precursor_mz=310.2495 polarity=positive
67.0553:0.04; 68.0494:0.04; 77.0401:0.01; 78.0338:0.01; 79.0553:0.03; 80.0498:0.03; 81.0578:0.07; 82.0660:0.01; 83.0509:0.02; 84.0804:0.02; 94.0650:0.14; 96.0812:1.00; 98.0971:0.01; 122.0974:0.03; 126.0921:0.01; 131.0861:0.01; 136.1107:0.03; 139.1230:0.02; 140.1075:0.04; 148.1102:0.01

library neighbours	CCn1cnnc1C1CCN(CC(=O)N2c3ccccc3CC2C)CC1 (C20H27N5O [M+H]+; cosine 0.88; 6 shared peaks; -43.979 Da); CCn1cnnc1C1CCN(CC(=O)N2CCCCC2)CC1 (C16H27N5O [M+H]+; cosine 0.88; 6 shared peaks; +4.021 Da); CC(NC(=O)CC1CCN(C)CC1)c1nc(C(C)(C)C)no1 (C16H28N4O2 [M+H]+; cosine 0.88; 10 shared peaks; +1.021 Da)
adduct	[M+H]+
neutral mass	309.2416
candidate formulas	C17H31N3O2 (+1.9 ppm), C12H29F2N7 (-9.8 ppm), C15H30F3N3 (+9.8 ppm); 7 CHNOPSFCl formulas within 10 ppm
formula	C17H31N3O2
precursor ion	C17H32N3O2+
smiles	CN1CCC(CC(=O)NC2CCCC2N2CCC(O)C2)CC1
instrument	Bruker timsTOF Pro 2
collision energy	60 eV
ccs	180.3
